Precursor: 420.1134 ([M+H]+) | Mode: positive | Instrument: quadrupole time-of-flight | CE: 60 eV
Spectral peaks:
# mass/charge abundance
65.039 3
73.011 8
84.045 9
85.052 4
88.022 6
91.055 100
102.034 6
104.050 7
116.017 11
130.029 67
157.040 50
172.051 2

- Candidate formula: C21H17N5O3S
- What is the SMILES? C1(=O)NCCC1Sc1nnc(-c2nn(Cc3ccccc3)c(=O)c3ccccc23)o1
